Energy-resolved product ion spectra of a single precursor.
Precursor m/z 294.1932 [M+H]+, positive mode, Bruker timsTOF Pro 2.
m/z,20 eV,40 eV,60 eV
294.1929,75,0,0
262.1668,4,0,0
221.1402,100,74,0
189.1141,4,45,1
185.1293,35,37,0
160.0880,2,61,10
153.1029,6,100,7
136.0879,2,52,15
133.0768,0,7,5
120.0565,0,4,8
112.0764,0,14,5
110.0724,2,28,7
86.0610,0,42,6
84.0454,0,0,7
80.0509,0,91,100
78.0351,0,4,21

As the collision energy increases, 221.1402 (C11H17N4O+) gives way to 80.0509 (C5H6N+) as the dominant ion.
What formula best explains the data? C14H23N5O2
Give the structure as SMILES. CCNC(=O)CN1CC(OC)CC1c1nc(C2CC2)n[nH]1
Chemical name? 2-[(2S,4R)-2-(3-cyclopropyl-1H-1,2,4-triazol-5-yl)-4-methoxypyrrolidin-1-yl]-N-ethylacetamide
